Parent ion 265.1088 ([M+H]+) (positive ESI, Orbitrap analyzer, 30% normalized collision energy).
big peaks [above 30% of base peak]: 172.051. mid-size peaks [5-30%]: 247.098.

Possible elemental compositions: C15H12N4O (+1.6 ppm), C11H17FO6 (+2.3 ppm), C12H13FN4O2 (-2.8 ppm), C15H20S2 (+3.3 ppm), C13H17N2O2P (-4.7 ppm); 10 CHNOPSFCl formulas within 5 ppm. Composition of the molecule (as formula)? C15H12N4O. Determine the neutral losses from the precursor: H2O (water) to 247.098. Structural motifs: amide, benzene ring, pyridine, pyrazole. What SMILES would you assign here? O=C(Nc1ccccc1)c1cn[nH]c1-c1ccccn1.
